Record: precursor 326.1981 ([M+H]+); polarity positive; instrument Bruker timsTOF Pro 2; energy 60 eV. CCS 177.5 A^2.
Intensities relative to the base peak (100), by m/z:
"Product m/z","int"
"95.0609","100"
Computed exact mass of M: 325.1903
Formula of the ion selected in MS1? C18H24N5O+
Give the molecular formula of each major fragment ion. 95.0609 C5H7N2+
What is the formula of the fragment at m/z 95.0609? C5H7N2+
Neutral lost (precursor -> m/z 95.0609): C13H17N3O
Which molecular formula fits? C18H23N5O
Unsaturation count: 10
Can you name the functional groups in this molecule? tertiary amine; benzene ring; pyrazole
Proposed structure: Cc1cccc2nc(N3CCCN(Cc4cnn(C)c4)CC3)oc12
